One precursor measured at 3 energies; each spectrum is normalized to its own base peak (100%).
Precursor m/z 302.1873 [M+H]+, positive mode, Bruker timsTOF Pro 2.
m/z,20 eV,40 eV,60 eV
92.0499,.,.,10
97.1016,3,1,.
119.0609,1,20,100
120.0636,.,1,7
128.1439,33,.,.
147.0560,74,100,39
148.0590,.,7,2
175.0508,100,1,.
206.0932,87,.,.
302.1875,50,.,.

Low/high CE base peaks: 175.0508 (C9H7N2O2+) / 119.0609 (C7H7N2+).
1. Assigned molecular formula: C17H23N3O2
2. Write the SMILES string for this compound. CC1CCC(N(C)C(=O)Cn2c(=O)[nH]c3ccccc32)CC1
